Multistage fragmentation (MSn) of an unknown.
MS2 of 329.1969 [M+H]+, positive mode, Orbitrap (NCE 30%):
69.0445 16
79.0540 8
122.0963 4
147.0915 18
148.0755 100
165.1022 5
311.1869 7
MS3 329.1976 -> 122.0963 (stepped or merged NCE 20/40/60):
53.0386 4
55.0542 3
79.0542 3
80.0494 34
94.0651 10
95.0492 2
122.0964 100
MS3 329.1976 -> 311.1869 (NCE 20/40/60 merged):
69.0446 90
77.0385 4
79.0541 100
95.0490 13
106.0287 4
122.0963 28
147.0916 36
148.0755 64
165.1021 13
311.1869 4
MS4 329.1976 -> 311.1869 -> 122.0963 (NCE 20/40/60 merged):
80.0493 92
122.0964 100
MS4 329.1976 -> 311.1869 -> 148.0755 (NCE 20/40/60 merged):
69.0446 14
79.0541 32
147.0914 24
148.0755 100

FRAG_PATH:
C18H25N4O2+ -(C10H13N3O2)-> C8H12N+
C18H25N4O2+ -(H2O)-> C18H23N4O+ -(C10H11N3O)-> C8H12N+
C18H25N4O2+ -(H2O)-> C18H23N4O+ -(C9H13N3)-> C9H10NO+
Question: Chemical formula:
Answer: C18H24N4O2
Question: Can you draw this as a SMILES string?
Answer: O=C(NC1CC(Cn2cccn2)CC1O)c1cc2n(c1)CCCC2
